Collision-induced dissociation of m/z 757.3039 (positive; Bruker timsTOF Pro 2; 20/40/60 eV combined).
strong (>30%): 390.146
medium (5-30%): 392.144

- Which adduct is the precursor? [2M+Na]+
- Assigned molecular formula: C17H25N3O4S
